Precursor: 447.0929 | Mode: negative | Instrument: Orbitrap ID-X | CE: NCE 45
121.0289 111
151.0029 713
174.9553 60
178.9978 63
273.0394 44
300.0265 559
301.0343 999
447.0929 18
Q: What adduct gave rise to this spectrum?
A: [M-H]-
Q: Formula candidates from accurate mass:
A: C22H19ClF2N2O4 (+0.1 ppm), C21H20O11 (-0.9 ppm), C16H14F2N10O2S (+2.6 ppm), C14H26ClN2O10P (-2.6 ppm), C22H16N4O7 (-3.8 ppm); 170 CHNOPSFCl formulas within 5 ppm
Q: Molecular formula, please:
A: C21H20O11
Q: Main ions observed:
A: 301.0343 C15H9O7-; 300.0265 C15H8O7-; 273.0394 C14H9O6-; 151.0029 C7H3O4-
Q: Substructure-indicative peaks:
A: 151.0029 = flavonoid A-ring RDA ion (1,3A-)
Q: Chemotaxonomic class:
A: Phenylpropanoids and polyketides > Flavonoids
Q: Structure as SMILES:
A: CC1OC(Oc2cc(O)c3c(=O)c(O)c(-c4ccc(O)c(O)c4)oc3c2)C(O)C(O)C1O
Q: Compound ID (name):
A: Vincetoxicoside B
Q: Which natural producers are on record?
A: Hypericum japonicum, Arabidopsis thaliana
